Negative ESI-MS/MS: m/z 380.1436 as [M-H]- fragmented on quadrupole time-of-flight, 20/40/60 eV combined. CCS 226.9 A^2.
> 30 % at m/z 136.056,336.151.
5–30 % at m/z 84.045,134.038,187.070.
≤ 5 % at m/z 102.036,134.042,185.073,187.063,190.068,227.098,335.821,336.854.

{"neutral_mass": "381.1489", "candidate_formulas": "C21H20FN3O3 (+5.3 ppm), C26H20FNO (-5.3 ppm), C16H23N5O4S (+10.0 ppm); 92 CHNOPSFCl formulas within 10 ppm", "formula": "C21H20FN3O3", "name": "2-(4-fluorophenyl)-2-[4-(3-phenyl-1,2,4-oxadiazol-5-yl)piperidin-1-yl]acetic acid", "smiles": "O=C(O)C(c1ccc(F)cc1)N1CCC(c2nc(-c3ccccc3)no2)CC1"}
